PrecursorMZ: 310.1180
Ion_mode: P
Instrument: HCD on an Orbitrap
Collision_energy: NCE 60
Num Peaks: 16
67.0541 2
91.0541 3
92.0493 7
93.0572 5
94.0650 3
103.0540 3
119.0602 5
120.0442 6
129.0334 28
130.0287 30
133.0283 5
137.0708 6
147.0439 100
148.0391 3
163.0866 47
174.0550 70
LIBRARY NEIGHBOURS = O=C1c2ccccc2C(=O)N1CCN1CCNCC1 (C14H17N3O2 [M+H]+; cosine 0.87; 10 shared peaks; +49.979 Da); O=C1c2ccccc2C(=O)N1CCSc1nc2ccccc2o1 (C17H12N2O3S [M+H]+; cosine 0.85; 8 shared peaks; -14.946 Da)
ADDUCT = [M+H]+
CANDIDATE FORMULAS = C9H19N5O5S (+0.1 ppm), C17H15N3O3 (-2.0 ppm), C12H15F4N3O2 (+2.2 ppm); 21 CHNOPSFCl formulas within 5 ppm
FORMULA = C17H15N3O3
GROUPS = imide, benzene ring
SMILES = O=C1c2ccccc2C(=O)N1CCn1nc(C2CC2)ccc1=O
